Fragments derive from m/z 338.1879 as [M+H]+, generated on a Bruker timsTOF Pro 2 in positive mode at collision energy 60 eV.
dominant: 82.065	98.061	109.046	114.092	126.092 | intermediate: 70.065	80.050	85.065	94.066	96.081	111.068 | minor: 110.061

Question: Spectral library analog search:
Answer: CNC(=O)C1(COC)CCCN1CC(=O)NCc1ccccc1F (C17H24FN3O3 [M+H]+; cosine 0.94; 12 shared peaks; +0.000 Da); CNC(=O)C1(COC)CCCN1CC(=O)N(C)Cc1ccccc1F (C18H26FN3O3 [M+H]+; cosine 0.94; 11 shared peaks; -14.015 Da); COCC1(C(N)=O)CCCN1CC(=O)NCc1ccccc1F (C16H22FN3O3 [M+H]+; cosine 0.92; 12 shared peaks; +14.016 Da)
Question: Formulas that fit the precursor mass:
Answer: C17H24FN3O3 (+1.3 ppm), C14H25F2N3O4 (-2.0 ppm), C10H27N9S2 (-7.3 ppm); 28 CHNOPSFCl formulas within 10 ppm
Question: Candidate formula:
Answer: C17H24FN3O3
Question: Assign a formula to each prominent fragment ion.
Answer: 126.092 C7H12NO+, 114.092 C6H12NO+, 109.046 C7H6F+, 98.061 C5H8NO+, 82.065 C5H8N+
Question: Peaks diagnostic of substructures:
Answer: 109.046 = fluorobenzyl; 70.065 = pyrrolinium (proline/pyrrolidine immonium)
Question: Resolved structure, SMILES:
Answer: C1(COC)(C(N)=O)CCCN1CC(=O)N(C)Cc1ccccc1F
